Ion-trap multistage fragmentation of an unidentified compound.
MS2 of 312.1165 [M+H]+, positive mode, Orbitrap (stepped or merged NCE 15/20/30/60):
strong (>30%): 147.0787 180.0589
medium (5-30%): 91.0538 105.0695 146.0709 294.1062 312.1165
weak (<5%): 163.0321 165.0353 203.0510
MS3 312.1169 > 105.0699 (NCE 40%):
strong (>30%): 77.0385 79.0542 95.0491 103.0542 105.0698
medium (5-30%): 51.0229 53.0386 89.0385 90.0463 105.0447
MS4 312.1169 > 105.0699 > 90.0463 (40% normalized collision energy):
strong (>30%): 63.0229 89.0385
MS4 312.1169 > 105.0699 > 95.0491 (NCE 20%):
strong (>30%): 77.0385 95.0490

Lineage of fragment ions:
C17H18N3OS+ -(C9H9N3OS)-> C8H9+ -(CH3)-> C7H6+
FORMULA	C17H17N3OS
NAME	N-[2-METHYL-5-(1H-PYRAZOL-5-YL)THIOPHEN-3-YL]-3-PHENYLPROPANAMIDE
SMILES	Cc1sc(-c2ccn[nH]2)cc1NC(=O)CCc1ccccc1
